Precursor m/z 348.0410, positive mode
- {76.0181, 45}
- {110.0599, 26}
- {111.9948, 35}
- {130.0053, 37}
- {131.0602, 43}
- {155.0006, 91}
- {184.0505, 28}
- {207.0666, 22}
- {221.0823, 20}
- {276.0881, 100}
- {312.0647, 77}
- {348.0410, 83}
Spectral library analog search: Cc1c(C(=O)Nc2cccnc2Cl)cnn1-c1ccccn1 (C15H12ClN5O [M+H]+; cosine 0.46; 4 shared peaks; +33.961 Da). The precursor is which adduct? [M+H]+. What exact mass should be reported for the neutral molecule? 347.0341. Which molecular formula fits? C15H11Cl2N5O. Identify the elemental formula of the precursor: C15H12Cl2N5O+. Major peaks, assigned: 312.0647 C15H11ClN5O+, 276.0881 C15H10N5O+, 184.0505 C10H6N3O+, 111.9948 C5H3ClN+, 76.0181 C5H2N+. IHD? 12. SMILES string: O=c1c(Cl)c(NCc2ccccn2)cnn1-c1cccc(Cl)n1. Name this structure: 4-chloro-2-(6-chloro-2-pyridinyl)-5-[(2-pyridinylmethyl)amino]-3(2H)-pyridazinone. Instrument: Orbitrap ID-X, MSn scans merged into one pseudo-MS2. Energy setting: merged NCE 20/30/40/60.
